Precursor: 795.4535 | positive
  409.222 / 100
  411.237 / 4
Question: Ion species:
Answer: [2M+Na]+
Question: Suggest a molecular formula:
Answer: C21H30N4O3
Question: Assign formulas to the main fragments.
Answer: 409.222 C21H30N4NaO3+
Question: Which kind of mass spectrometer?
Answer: Bruker timsTOF Pro 2
Question: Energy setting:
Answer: 40 eV
Question: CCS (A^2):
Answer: 281.4
